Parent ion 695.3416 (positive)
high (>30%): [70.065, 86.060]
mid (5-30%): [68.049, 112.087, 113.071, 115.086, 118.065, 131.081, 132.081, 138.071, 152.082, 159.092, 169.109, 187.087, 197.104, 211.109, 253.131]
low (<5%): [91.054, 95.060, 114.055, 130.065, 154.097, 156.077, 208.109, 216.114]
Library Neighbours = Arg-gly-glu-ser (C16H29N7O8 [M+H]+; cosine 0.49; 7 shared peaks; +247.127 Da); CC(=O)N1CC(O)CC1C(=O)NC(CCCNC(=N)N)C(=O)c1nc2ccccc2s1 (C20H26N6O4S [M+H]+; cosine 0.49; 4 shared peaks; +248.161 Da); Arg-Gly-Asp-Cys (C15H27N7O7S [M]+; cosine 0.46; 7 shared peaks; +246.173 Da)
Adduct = [M+H]+
Formula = C33H43FN10O6
Fragments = 159.092 C10H11N2+; 138.071 C8H9FN+; 113.071 C5H9N2O+; 86.060 C4H8NO+; 70.065 C4H8N+
Smiles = NC(=O)C(Cc1c[nH]c2ccccc12)NC(=O)CNC(=O)C(CCCN=C(N)N)NC(=O)C1CC(O)CN1C(=O)C(N)Cc1ccc(F)cc1
Name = Nemifitide
Instrument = Orbitrap ID-X
Collision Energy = 60% (normalized)
